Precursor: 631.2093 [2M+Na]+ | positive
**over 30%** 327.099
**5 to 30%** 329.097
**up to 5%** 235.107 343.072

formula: C12H20N2O5S
fragments: 327.099 C12H20N2NaO5S+
smiles: O=C(O)C1CCCN(C(=O)CCN2CCCS2(=O)=O)C1
name: 1-[3-(1,1-dioxo-1lambda6,2-thiazolidin-2-yl)propanoyl]piperidine-3-carboxylic acid
instrument: Bruker timsTOF Pro 2
collision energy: stepped 20/40/60 eV
ccs: 225.2
